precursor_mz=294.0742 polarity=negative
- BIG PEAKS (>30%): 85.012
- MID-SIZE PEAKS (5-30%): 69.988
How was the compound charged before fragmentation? [M-H]-
Molecular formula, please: C13H17N3OS2
Elemental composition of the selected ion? C13H16N3OS2-
So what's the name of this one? 4-ethyl-N-[2-methyl-1-(thiophen-2-yl)propyl]-1,2,3-thiadiazole-5-carboxamide
Identify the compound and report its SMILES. CCc1nnsc1C(=O)NC(c1cccs1)C(C)C
Which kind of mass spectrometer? Bruker timsTOF Pro 2
Which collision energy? 20/40/60 eV combined
CCS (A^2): 166.7
